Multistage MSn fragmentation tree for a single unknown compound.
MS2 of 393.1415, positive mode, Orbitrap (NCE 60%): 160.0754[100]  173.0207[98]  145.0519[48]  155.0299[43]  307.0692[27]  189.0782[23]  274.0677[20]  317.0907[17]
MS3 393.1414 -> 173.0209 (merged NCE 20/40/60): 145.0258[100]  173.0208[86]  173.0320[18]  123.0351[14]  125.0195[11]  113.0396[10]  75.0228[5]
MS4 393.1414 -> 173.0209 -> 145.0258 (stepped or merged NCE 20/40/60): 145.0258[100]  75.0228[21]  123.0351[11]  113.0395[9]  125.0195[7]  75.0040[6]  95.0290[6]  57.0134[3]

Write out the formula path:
C20H20F3N2O3+ -(C12H16N2O2)-> C8H4F3O+ -(CO)-> C7H4F3+
Question: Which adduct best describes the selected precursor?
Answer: [M+H]+
Question: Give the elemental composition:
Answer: C20H19F3N2O3
Question: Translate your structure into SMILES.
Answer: COc1ccc(NC(=O)c2cccc(C(F)(F)F)c2)cc1N1CCCCC1=O
